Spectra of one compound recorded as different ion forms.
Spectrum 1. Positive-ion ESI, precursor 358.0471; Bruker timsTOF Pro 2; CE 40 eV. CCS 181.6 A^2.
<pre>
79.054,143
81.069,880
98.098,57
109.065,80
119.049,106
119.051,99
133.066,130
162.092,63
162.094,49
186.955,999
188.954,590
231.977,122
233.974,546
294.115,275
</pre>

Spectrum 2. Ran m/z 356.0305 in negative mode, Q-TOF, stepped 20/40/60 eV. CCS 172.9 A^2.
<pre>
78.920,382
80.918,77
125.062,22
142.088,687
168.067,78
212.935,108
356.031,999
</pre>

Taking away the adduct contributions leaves 357.0398 from 358.0471 as [M+H]+; 357.0378 from 356.0305 as [M-H]-.
FORMULA: C15H17BrFNO3
FRAGMENTS: from the [M-H]- precursor, 212.935 C8H3BrFO-; 168.067 C8H10NO3-; 142.088 C7H12NO2-; 78.920 Br-
SMILES: O=C(Cc1ccc(F)c(Br)c1)NC1CCC(C(=O)O)CC1
NAME: 4-[2-(3-bromo-4-fluorophenyl)acetamido]cyclohexane-1-carboxylic acid
